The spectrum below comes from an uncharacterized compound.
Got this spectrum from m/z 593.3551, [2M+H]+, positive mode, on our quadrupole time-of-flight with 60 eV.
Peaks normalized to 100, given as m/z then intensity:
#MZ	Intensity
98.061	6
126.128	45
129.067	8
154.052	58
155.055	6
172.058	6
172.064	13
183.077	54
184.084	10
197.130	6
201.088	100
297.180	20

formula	C15H24N2O4
smiles	O=C(O)CCNC(=O)C1CC(=O)N(C2CCCCCC2)C1
